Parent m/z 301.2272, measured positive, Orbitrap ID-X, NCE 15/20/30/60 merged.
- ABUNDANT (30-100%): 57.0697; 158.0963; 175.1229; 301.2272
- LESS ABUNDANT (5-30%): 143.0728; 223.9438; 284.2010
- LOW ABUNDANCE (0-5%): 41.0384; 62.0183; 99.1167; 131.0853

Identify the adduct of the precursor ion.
[M+H]+
From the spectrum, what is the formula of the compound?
C19H28N2O
Peaks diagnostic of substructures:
57.0697 = butyl cation
Suggested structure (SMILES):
CCCC(CCC)C(=O)NCCc1c[nH]c2ccc(C)cc12
